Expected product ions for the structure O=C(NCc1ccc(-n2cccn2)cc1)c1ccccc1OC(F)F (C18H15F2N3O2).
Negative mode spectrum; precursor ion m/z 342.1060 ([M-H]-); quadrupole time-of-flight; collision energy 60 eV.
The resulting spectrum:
- strong [above 30% of base peak]: 93.0346 [C6H5O-]
- medium [5-30%]: 143.0616 [C9H7N2-]	118.0301 [C7H4NO-]
- weak [below 5%]: 233.0721	121.0293 [C7H5O2-]
CCS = 192.4
